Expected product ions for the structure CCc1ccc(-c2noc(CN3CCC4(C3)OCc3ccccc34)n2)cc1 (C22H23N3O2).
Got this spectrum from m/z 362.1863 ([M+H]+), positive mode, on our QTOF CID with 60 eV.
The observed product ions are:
  91.0551 : 21
  103.0551 : 4
  105.0707 : 39
  115.0551 : 26
  117.0707 : 51
  119.0500 : 53
  128.0623 : 5
  129.0702 : 4
  130.0664 : 3
  131.0865 : 15
  132.0814 : 100
  141.0703 : 2
  145.0659 : 59
  160.0765 : 53
  188.1078 : 38
Ion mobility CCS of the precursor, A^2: 197.9
